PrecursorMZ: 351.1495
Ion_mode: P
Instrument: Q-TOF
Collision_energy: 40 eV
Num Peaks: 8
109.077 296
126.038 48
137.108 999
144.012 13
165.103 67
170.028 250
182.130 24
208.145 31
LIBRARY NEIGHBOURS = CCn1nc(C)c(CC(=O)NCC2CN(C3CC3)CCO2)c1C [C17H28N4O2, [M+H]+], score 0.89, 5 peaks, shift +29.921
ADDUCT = [M+H]+
NEUTRAL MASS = 350.1413
CANDIDATE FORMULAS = C16H22N4O3S (+2.7 ppm), C13H26ClF3N2OS (+4.5 ppm), C10H25Cl2FN6O2 (+6.3 ppm), C21H22N2OS (-8.7 ppm), C14H27ClF3O2P (+9.4 ppm); 70 CHNOPSFCl formulas within 10 ppm
FORMULA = C16H22N4O3S
FRAGMENTS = 208.145 C11H18N3O+, 170.028 C7H8NO2S+, 165.103 C9H13N2O+, 137.108 C8H13N2+, 126.038 C6H8NS+, 109.077 C6H9N2+
NAME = 2-{1-[2-(1-ethyl-3,5-dimethyl-1H-pyrazol-4-yl)acetamido]ethyl}-4-methyl-1,3-thiazole-5-carboxylic acid
SMILES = C(=O)(O)c1sc(C(C)NC(=O)Cc2c(C)nn(CC)c2C)nc1C
